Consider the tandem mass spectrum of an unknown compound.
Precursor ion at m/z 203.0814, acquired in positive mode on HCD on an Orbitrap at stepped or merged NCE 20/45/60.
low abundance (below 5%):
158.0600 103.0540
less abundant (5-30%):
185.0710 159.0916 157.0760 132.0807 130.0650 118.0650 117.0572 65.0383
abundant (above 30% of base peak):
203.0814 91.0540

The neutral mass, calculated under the [M+H]+ assumption, is 203.0814 - 1.0073 = 202.0741 Da.
The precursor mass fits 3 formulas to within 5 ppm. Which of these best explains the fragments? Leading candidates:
C11H10N2O2 -0.5 ppm, 100%
C8H14ClF3 +2.5 ppm, 0%
C6H11ClN6 +3.7 ppm, 12%
Evidence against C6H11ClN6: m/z 91.0540 is matched only by C7H7+ from C11H10N2O2.
Fragment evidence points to C11H10N2O2; deviation -0.5 ppm, 8 rings plus double bonds.
Key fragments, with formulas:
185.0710 C11H9N2O+, loss of water (H2O)
159.0916 C10H11N2+, loss of carbon dioxide (CO2)
157.0760 C10H9N2+, loss of formic acid (or H2O + CO) (CH2O2)
91.0540 C7H7+, loss of C4H4N2O2
What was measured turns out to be Cc1ccccc1-n1cc(C(=O)O)cn1, i.e. C11H10N2O2.
